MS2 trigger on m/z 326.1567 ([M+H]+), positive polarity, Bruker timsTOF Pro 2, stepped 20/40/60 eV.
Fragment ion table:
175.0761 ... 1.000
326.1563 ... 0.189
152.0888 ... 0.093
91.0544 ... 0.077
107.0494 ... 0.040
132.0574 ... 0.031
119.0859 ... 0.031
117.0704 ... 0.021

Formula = C17H21F2NO3
Smiles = O=C(c1ccc2c(c1O)CCCC2)N1CCC(F)(F)C(CO)C1
Name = 2-[4,4-difluoro-3-(hydroxymethyl)piperidine-1-carbonyl]-5,6,7,8-tetrahydronaphthalen-1-ol
